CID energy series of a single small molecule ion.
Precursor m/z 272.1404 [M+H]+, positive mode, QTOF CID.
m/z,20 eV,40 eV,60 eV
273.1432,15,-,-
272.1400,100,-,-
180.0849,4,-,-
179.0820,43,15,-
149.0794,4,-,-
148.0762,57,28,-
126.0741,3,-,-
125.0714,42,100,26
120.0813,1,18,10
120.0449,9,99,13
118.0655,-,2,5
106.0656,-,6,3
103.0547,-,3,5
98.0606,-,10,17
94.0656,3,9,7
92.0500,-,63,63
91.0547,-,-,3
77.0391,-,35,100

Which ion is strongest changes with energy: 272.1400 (C15H18N3O2+) at the low end, 77.0391 (C6H5+) at the high end.
- What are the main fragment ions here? 179.0820 C9H11N2O2+, 148.0762 C9H10NO+, 125.0714 C6H9N2O+, 120.0813 C8H10N+, 120.0449 C7H6NO+, 92.0500 C6H6N+, 77.0391 C6H5+
- Suggest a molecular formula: C15H17N3O2
- Report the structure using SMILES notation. Cc1ncn(CCC(=O)Nc2ccccc2)c(=O)c1C
- Proper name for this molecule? 3-(4,5-dimethyl-6-oxo-1,6-dihydropyrimidin-1-yl)-N-phenylpropanamide
